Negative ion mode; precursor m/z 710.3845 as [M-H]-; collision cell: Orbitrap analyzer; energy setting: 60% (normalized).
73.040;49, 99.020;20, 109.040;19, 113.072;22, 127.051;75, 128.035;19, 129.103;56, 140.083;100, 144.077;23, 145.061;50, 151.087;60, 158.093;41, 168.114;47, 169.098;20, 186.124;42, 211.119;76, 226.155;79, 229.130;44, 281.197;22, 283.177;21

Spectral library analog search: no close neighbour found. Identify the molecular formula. C31H53N9O10. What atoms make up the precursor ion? C31H52N9O10-. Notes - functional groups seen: carboxylic acid; amide; primary amine; pyrrolidine. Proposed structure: CCC(C)C(NC(=O)CNC(=O)C(CC(C)C)NC(=O)C1CCCN1C(=O)CN)C(=O)NC(C)C(=O)NCC(=O)NC(CCC(N)=O)C(=O)O. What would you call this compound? Gplgiagq.
